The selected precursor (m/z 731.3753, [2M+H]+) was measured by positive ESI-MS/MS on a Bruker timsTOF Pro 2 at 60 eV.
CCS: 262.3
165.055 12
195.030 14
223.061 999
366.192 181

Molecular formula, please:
C19H27NO6
What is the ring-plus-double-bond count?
7
Molecular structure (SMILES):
CCOc1cc(C(=O)N2CCOCC2CC(C)C)ccc1OCC(=O)O
